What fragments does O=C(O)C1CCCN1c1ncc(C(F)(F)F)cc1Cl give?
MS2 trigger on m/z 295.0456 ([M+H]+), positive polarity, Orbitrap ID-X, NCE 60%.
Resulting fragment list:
5-30%: 53.039 68.049 69.057 209.009 213.064 221.009 225.004 232.014 247.025
30-100%: 197.993 234.017 249.040
